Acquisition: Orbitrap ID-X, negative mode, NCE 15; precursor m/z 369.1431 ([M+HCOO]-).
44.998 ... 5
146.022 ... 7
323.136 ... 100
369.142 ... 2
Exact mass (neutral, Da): 324.1449
Neutral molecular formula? C17H19F3N2O
Which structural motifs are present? urea, benzene ring, aryl fluoride
Identify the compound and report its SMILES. O=C(Nc1ccc(F)c(F)c1F)NC12CC3CC(CC(C3)C1)C2
